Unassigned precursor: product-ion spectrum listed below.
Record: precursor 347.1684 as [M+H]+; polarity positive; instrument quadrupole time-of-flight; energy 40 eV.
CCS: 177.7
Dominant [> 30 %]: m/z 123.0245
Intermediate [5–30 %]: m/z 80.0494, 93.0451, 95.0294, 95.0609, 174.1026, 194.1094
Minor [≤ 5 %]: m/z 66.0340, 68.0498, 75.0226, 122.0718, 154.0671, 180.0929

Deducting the [M+H]+ adduct from the precursor gives 347.1684 - 1.0073 = 346.1611 Da.
Of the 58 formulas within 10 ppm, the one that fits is C18H20F2N4O (+1.8 ppm, RDBE 10).
Candidate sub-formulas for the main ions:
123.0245 C7H4FO+, loss of C11H17FN4
95.0609 C5H7N2+, loss of C13H14F2N2O
95.0294 C6H4F+, loss of C12H17FN4O
93.0451 C5H5N2+, loss of C13H16F2N2O
80.0494 C5H6N+, loss of C13H15F2N3O
Bond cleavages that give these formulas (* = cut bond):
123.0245 *C(=O)c1ccc(F)cc1
95.0609 *Cc1cncnc1
95.0294 *c1ccc(F)cc1
93.0451 *Cc1cncnc1
We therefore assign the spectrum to CN(CC1CC(F)CN1Cc1cncnc1)C(=O)c1ccc(F)cc1, a compound of formula C18H20F2N4O.
